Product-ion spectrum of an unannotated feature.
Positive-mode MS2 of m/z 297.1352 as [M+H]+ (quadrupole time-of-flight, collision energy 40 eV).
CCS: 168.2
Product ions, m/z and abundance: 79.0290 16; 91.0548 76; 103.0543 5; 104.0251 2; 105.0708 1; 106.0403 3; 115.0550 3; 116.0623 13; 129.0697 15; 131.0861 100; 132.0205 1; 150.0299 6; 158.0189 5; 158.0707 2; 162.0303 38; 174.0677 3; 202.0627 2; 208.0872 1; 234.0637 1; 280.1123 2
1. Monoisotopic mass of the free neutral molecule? 296.1273
2. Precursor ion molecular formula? C16H17N4O2+
3. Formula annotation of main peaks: 162.0303 C7H4N3O2+, 131.0861 C10H11+, 129.0697 C10H9+, 91.0548 C7H7+, 79.0290 C4H3N2+
4. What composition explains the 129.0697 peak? C10H9+
5. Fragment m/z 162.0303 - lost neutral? C9H13N
6. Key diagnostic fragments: 91.0548 = benzyl/tropylium
7. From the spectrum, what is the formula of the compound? C16H16N4O2
8. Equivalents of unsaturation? 11
9. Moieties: amide; benzene ring; pyrrolidine
10. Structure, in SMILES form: NC(=O)c1nccnc1C(=O)N1CCC(c2ccccc2)C1
